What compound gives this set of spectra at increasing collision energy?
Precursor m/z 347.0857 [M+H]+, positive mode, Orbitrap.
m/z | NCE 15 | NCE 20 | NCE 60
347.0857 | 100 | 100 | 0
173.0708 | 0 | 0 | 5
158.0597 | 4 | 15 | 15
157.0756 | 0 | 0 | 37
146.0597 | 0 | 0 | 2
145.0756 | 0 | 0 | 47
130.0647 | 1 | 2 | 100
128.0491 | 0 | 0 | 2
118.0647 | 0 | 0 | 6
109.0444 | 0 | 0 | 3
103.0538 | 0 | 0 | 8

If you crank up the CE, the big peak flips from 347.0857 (C17H16FN2O3S+) to 130.0647 (C9H8N+).
Which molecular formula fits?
C17H15FN2O3S
Putative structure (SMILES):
Cc1cc(F)ccc1S(=O)(=O)NCc1cccnc1-c1ccco1
